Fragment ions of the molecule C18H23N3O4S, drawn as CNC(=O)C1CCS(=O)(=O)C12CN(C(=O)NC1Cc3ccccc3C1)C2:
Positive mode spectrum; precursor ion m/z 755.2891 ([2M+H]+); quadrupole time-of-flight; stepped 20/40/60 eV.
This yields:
153.103 6 C8H13N2O+
188.038 5 C7H10NO3S+
202.054 13 C8H12NO3S+
219.080 100
245.059 7 C9H13N2O4S+
